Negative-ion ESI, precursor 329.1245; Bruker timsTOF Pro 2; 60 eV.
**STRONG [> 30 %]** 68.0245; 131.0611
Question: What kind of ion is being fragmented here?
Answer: [M-H]-
Question: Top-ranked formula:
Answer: C16H18N4O4
Question: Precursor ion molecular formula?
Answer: C16H17N4O4-
Question: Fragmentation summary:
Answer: 68.0245 C2H2N3-
Question: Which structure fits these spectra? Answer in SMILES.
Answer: O=C(O)CC1CN(C(=O)c2ccccc2Cn2cncn2)CCO1
